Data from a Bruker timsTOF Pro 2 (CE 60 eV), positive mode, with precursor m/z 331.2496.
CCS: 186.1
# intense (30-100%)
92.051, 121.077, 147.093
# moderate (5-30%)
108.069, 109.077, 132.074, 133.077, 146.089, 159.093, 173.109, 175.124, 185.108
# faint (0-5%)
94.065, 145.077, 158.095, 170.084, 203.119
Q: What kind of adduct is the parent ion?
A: [M+H]+
Q: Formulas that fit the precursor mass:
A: C19H30N4O (+1.1 ppm), C19H38S2 (+2.5 ppm), C17H35N2O2P (-3.9 ppm), C18H34O5 (+5.1 ppm); 11 CHNOPSFCl formulas within 10 ppm
Q: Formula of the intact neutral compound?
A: C19H30N4O
Q: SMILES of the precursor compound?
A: Cc1ccc(N2CCC(C(=O)N3CCC(CN(C)C)C3)CC2)nc1
